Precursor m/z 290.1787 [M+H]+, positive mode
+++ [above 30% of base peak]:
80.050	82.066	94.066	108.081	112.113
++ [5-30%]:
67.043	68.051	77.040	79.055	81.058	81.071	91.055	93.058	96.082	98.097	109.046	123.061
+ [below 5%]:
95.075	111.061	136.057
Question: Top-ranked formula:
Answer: C15H20FN5
Question: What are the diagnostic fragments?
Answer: 109.046 = fluorobenzyl; 77.040 = phenyl
Question: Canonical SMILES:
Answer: Cc1cc(-c2nnn(CCC3CCNCC3)n2)ccc1F
Question: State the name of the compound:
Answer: 4-{2-[5-(4-fluoro-3-methylphenyl)-2H-1,2,3,4-tetrazol-2-yl]ethyl}piperidine
Question: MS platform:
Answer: Bruker timsTOF Pro 2
Question: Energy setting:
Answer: 60 eV
